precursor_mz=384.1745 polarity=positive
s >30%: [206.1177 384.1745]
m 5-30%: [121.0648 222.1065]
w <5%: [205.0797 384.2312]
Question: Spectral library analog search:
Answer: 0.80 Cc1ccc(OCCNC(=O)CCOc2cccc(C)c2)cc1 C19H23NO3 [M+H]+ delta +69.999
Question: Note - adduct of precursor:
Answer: [M+H]+
Question: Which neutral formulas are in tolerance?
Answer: C13H27ClFN7OS (+0.5 ppm), C21H25N3O2S (+1.2 ppm), C13H26F5N3O2S (+1.7 ppm), C18H26FN3O3S (-1.7 ppm), C10H25ClF3N7O3 (+3.3 ppm); 38 CHNOPSFCl formulas within 5 ppm
Question: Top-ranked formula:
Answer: C21H25N3O2S
Question: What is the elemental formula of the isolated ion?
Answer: C21H26N3O2S+
Question: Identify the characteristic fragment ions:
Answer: 121.0648 = methoxybenzyl
Question: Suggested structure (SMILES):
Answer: COc1ccc(CCC(=O)NCCn2nc(C)c(-c3cccs3)c2C)cc1
Question: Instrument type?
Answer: Orbitrap ID-X
Question: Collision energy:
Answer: NCE 20
